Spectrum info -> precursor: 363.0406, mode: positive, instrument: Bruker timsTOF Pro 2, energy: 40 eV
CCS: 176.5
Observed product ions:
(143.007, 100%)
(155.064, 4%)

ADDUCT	[M+H]+
FORMULA	C14H16ClFN2O2S2
PRECURSOR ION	C14H17ClFN2O2S2+
SMILES	Cc1cnc(CCN(C)S(=O)(=O)Cc2cc(Cl)ccc2F)s1
